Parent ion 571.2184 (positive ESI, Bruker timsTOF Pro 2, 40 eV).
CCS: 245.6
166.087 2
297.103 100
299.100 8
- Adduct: [2M+Na]+
- What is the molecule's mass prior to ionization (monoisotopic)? 274.1140
- Assigned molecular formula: C15H18N2OS
